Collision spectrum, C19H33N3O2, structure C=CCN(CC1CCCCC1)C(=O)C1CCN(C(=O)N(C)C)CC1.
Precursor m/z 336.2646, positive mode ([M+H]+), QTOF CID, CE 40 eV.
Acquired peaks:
248.202 100
152.108 61
291.208 58
195.114 29
97.102 26
154.160 24
112.077 12
110.061 11
84.045 5
180.139 5
CCS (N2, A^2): 182.7
